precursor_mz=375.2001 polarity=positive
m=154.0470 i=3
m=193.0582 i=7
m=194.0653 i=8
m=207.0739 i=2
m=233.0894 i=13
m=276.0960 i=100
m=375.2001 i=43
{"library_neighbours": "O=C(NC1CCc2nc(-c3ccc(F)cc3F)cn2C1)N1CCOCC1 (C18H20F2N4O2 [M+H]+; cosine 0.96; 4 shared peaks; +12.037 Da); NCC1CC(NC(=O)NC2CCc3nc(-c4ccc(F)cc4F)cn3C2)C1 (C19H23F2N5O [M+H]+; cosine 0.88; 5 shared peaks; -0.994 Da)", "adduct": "[M+H]+", "formula": "C20H24F2N4O", "precursor_ion": "C20H25F2N4O+", "fragments": "276.0960 C14H12F2N3O+, 233.0894 C13H11F2N2+, 194.0653 C10H8F2N2+, 193.0582 C10H7F2N2+", "groups": "urea, benzene ring, imidazole, aryl fluoride", "smiles": "CCN(CC1CC1)C(=O)NC1CCc2nc(-c3ccc(F)cc3F)cn2C1", "name": "3-(cyclopropylmethyl)-1-[2-(2,4-difluorophenyl)-5H,6H,7H,8H-imidazo[1,2-a]pyridin-6-yl]-3-ethylurea", "instrument": "Bruker timsTOF Pro 2", "collision_energy": "stepped 20/40/60 eV", "ccs": "191.5"}
